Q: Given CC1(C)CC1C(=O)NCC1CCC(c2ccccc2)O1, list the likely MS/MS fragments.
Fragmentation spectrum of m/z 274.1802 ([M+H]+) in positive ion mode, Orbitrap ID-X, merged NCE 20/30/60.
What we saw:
strong (>30%): 97.065 [C6H9O+] 178.123 [C11H16NO+]
medium (5-30%): 41.039 [C3H5+] 69.070 [C5H9+] 79.054 [C6H7+] 115.054 [C9H7+] 117.070 [C9H9+] 128.062 [C10H8+] 143.086 [C11H11+] 160.112 [C11H14N+] 256.170 [C17H22NO+] 274.181 [C17H24NO2+]
